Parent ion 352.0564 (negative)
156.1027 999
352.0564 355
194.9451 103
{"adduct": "[M-H]-", "formula": "C16H20BrNO3", "precursor_ion": "C16H19BrNO3-", "rdbe": "7", "smiles": "O=C(O)CCC1CCCN(C(=O)Cc2ccc(Br)cc2)C1", "instrument": "Bruker timsTOF Pro 2", "collision_energy": "20 eV", "ccs": "185.2"}
